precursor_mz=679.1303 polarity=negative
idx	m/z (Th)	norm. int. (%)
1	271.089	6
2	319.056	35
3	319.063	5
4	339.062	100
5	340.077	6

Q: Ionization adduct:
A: [2M-H]-
Q: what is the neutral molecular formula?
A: C15H14F2N2O3S
Q: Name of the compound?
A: 3-{[(2,6-difluorophenyl)methanesulfonamido]methyl}benzamide
Q: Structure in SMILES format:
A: NC(=O)c1cccc(CNS(=O)(=O)Cc2c(F)cccc2F)c1
Q: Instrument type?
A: Bruker timsTOF Pro 2
Q: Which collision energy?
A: 20 eV
Q: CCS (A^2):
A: 233.5
